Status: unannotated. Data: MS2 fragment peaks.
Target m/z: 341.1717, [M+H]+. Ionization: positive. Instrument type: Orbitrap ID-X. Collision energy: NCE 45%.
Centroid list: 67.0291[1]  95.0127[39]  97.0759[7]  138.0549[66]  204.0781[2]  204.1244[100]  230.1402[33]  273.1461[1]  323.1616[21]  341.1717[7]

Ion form [M+H]+; neutral M computed as 341.1717 - 1.0073 = 340.1644.
With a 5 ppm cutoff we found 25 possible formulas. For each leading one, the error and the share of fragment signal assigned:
C17H20N6O2 -1.0 ppm, 99%
C9H22ClFN10O -1.9 ppm, 100%
C14H21FN6O3 -4.4 ppm, 100%
Coverage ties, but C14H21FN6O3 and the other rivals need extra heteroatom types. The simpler C17H20N6O2 is right (-1.0 ppm; RDBE 11).
Can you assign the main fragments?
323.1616 C17H19N6O+, loss of water (H2O)
230.1402 C12H16N5+, loss of C5H5NO2
204.1244 C10H14N5+, loss of C7H7NO2
138.0549 C7H8NO2+, loss of C10H13N5
95.0127 C5H3O2+, loss of C12H18N6
Interpreted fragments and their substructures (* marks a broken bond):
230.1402 *CCNc1cc(-n2nc(C)cc2C)nc(C)n1
204.1244 *Nc1cc(-n2nc(C)cc2C)nc(C)n1
138.0549 *CCNC(=O)c1ccco1
95.0127 *C(=O)c1ccco1
The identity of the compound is Cc1cc(C)n(-c2cc(NCCNC(=O)c3ccco3)nc(C)n2)n1, formula C17H20N6O2.
